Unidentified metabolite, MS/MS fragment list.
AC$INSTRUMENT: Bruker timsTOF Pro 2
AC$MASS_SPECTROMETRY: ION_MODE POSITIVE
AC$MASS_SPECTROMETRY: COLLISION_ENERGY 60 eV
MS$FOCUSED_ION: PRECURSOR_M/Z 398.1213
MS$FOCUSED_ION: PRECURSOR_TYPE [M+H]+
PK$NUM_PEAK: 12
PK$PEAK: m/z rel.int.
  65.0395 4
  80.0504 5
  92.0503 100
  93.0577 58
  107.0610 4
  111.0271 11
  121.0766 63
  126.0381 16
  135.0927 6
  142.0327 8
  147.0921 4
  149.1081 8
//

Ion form [M+H]+; neutral M computed as 398.1213 - 1.0073 = 397.1140.
Formula: C17H23N3O4S2, +2.6 ppm, RDBE 8 (one of 157 candidates at 10 ppm).
Candidate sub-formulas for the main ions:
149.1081 C9H13N2+, loss of C8H11NO4S2
135.0927 C8H11N2+, loss of C9H13NO4S2
126.0381 C6H8NS+, loss of C11H16N2O4S
121.0766 C7H9N2+, loss of C10H15NO4S2
111.0271 C6H7S+, loss of C11H17N3O4S
93.0577 C6H7N+, loss of C11H17N2O4S2
92.0503 C6H6N+, loss of C11H18N2O4S2
Substructure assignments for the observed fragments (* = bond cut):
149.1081 *CCCN(*)Cc1ccccn1
135.0927 *CCN(*)Cc1ccccn1
126.0381 *NC(C)c1ccc(*)s1
121.0766 *CN(*)Cc1ccccn1
It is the C17H23N3O4S2 compound drawn as CC(=O)NC(C)c1ccc(S(=O)(=O)N(CCCO)Cc2ccccn2)s1.
